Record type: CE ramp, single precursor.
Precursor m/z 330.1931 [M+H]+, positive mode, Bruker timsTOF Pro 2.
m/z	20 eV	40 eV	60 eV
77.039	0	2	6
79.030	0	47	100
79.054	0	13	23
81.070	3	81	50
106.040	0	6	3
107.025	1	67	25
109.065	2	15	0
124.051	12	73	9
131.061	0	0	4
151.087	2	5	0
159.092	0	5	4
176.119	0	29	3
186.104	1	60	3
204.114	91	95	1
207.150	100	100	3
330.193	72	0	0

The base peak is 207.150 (C12H19N2O+) when the collision energy is low and 79.030 (C4H3N2+) when it is high.
fragments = 207.150 C12H19N2O+, 204.114 C11H14N3O+, 186.104 C11H12N3+, 176.119 C10H14N3+, 124.051 C5H6N3O+, 109.065 C7H9O+, 107.025 C5H3N2O+, 81.070 C6H9+
formula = C17H23N5O2
smiles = CC(C)(C)c1noc(C2(NC(=O)c3cnccn3)CCCCC2)n1
